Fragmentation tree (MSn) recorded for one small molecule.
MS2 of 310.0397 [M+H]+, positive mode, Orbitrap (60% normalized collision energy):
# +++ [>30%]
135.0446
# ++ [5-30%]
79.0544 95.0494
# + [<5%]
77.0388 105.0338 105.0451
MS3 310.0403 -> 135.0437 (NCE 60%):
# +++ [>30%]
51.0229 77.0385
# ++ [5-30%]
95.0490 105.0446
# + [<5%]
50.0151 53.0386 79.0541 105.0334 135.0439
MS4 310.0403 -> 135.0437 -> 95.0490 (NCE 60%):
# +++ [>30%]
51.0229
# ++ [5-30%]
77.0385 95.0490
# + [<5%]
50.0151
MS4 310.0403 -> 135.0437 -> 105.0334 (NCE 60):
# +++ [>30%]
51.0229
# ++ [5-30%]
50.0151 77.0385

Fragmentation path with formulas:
C15H14Cl2NO2+ -(C7H7Cl2N)-> C8H7O2+ -(C2O)-> C6H7O+
C15H14Cl2NO2+ -(C7H7Cl2N)-> C8H7O2+ -(CH2O)-> C7H5O+
{"formula": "C15H13Cl2NO2", "smiles": "Clc1cccc(CNCc2ccc3c(c2)OCO3)c1Cl", "name": "1-(1,3-benzodioxol-5-yl)-N-(2,3-dichlorobenzyl)methanamine"}
